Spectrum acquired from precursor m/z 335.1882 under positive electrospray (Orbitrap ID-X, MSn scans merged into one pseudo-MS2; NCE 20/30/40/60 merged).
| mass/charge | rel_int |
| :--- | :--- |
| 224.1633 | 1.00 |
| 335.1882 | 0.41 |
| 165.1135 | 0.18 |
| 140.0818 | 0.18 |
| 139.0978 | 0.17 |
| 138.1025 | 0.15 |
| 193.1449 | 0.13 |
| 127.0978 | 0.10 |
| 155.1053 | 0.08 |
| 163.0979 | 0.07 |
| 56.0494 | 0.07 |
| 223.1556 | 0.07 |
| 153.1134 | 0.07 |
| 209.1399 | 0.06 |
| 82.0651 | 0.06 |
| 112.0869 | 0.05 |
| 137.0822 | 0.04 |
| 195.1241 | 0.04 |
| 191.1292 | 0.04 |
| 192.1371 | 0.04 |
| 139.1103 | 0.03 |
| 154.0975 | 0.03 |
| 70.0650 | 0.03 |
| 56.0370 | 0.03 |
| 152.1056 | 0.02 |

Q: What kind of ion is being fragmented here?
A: [M+H]+
Q: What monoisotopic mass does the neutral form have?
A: 334.1805
Q: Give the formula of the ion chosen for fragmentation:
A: C17H24FN4O2+
Q: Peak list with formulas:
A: 193.1449 C10H17N4+, 165.1135 C8H13N4+, 163.0979 C8H11N4+, 139.0978 C6H11N4+, 127.0978 C5H11N4+
Q: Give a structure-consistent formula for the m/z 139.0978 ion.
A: C6H11N4+
Q: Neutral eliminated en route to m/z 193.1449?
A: C7H7FO2
Q: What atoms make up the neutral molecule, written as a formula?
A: C17H23FN4O2
Q: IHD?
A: 8
Q: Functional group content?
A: methoxy; benzene ring; piperidine; aryl fluoride
Q: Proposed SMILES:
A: COC1CCN(c2nnc(C(C)Oc3ccccc3F)n2C)CC1
